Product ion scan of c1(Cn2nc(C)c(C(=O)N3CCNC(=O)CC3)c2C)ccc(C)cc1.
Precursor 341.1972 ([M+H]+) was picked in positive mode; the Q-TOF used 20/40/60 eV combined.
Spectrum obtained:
large: 105.071
medium: 77.039	79.055	103.055	227.118	341.198
small: 123.056
